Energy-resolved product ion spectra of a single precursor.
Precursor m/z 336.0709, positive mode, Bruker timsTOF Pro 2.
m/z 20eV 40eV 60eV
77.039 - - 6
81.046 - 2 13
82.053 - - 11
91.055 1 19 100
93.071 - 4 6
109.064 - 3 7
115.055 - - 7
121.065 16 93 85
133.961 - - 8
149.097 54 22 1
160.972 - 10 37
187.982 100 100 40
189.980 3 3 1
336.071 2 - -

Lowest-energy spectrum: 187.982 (C5H7BrN3+) on top. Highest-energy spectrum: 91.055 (C7H7+) on top.
Adduct	[M+H]+
Fragments	187.982 C5H7BrN3+, 149.097 C10H13O+, 121.065 C8H9O+, 91.055 C7H7+, 81.046 C4H5N2+
Formula	C15H18BrN3O
Smiles	CCC(c1ccccc1OC)N(C)c1ncncc1Br
